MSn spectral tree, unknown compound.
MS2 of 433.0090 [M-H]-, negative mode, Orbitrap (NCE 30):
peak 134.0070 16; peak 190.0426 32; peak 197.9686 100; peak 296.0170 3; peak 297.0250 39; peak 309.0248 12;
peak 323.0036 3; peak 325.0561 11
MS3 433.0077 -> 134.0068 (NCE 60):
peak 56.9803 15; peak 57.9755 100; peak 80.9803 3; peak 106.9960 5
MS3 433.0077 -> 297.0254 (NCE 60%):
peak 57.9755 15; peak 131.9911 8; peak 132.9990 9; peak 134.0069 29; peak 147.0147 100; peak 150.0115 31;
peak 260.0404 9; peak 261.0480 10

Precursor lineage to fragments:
C19H14ClN2O4S2- -(C12H10ClNO4S)-> C7H4NS-
Formula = C19H15ClN2O4S2
Class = Benzothiazoles
Smiles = c1nc2ccc(S(=O)(=O)n3c(CCCC(=O)O)cc4cc(Cl)ccc43)cc2s1
Name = Lanifibranor
